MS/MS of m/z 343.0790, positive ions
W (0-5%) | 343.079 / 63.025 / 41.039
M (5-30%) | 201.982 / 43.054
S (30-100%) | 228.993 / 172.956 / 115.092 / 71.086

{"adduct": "[M+H-H2O]+", "formula": "C14H19BCl2N2O4", "class": "Benzenoids > Benzene and substituted derivatives > Benzoic acids and derivatives", "name": "Ixazomib", "smiles": "CC(C)CC(NC(=O)CNC(=O)c1cc(Cl)ccc1Cl)B(O)O", "instrument": "Orbitrap ID-X", "collision_energy": "NCE 30"}
